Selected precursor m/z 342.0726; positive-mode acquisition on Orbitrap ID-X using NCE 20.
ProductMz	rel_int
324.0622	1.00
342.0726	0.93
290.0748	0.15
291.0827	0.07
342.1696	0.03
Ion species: [M+H]+. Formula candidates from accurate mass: C17H15N3OS2 (-1.0 ppm), C16H11N3O6 (+1.6 ppm), C14H16NO7P (-3.3 ppm), C10H12F4N5O2P (-3.4 ppm), C7H18Cl2FN5O5 (-4.6 ppm); 48 CHNOPSFCl formulas within 5 ppm. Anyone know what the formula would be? C17H15N3OS2. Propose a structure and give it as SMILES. CC(O)(CNc1nc2cnccc2s1)c1cc2ccccc2s1.
